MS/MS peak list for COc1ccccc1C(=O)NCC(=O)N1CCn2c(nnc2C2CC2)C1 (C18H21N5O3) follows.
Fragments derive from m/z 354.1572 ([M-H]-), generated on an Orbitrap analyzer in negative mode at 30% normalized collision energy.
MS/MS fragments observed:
+++ (> 30 %): m/z 163.0982 [C8H11N4-] 233.0924 [C12H13N2O3-]
++ (5–30 %): m/z 125.0351 [C5H5N2O2-] 132.0448 190.0502 [C10H8NO3-]
+ (≤ 5 %): m/z 41.9980 [CNO-] 97.0403 [C4H5N2O-] 150.0556 [C8H8NO2-] 175.0265 176.0345 [C9H6NO3-]
